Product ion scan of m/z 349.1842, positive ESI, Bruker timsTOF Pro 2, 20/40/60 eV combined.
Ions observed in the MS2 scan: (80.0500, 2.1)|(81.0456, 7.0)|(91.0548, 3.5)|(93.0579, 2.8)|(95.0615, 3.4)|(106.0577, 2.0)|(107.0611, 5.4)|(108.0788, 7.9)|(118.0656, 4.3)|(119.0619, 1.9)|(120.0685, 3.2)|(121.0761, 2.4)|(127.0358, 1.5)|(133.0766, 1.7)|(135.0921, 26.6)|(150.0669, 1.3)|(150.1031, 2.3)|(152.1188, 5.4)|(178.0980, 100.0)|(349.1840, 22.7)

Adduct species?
[M+H]+
Enter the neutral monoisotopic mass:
348.1762
Write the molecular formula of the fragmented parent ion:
C18H23F2N4O+
m/z 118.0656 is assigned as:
C8H8N+
Single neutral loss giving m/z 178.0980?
C9H11F2N
Give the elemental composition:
C18H22F2N4O
RDB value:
9
Structure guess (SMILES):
CC(CNC(=O)N1CCC(c2c[nH]cn2)CC1)c1ccc(F)cc1F
Best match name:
N-[2-(2,4-difluorophenyl)propyl]-4-(1H-imidazol-4-yl)piperidine-1-carboxamide
